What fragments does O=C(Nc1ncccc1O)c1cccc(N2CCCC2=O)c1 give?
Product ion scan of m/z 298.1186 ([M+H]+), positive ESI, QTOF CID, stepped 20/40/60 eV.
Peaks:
<productMz>77.0389 91.0546 94.0290 103.0547 104.0498 105.0702 115.0547 117.0578 117.0704 118.0291 118.0654 130.0657 131.0730 132.0452 132.0813 160.0763 187.0870 188.0712 280.1083 298.1191</productMz>
<height>4 5 5 2 18 3 11 15 5 3 5 3 3 17 9 78 5 100 28 89</height>
<ann>"C6H5+" "" "C5H4NO+" "C8H7+" "C7H6N+" "" "C9H7+" "C8H7N+" "C9H9+" "C7H4NO+" "C8H8N+" "C9H8N+" "C9H9N+" "C8H6NO+" "C9H10N+" "C10H10NO+" "C11H11N2O+" "C11H10NO2+" "C16H14N3O2+" "C16H16N3O3+"</ann>
CCS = 169.8
